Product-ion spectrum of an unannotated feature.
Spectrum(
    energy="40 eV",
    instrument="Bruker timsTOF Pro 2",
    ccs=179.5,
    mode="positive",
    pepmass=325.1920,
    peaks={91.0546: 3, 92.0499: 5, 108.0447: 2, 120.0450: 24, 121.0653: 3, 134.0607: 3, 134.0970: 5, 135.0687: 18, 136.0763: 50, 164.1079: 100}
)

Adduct [M+H]+ -> M = 325.1920 - 1.0073 = 324.1847 Da
27 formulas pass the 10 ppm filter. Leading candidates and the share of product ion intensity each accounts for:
C17H25FN2O3 -0.6 ppm, 100%
C20H24N2O2 +2.9 ppm, 100%
C15H25ClN6 +5.6 ppm, 62%
C17H28N2O2S -7.5 ppm, 100%
C13H21FN8O +7.7 ppm, 100%
Coverage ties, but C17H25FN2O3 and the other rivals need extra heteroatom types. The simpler C20H24N2O2 is right (+2.9 ppm; RDBE 10).
Interpreting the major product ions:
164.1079 C10H14NO+, loss of C10H11NO
136.0763 C8H10NO+, loss of C12H15NO
135.0687 C8H9NO+, loss of C12H16NO
134.0970 C9H12N+, loss of C11H13NO2
120.0450 C7H6NO+, loss of C13H19NO
Annotation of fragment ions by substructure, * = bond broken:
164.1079 *C(C)Nc1ccccc1OCC
136.0763 *Nc1ccccc1OCC
135.0687 *Nc1ccccc1OCC
134.0970 *N1CCc2ccccc2C1
Record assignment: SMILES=CCOc1ccccc1NC(C)C(=O)N1CCc2ccccc2C1; formula=C20H24N2O2
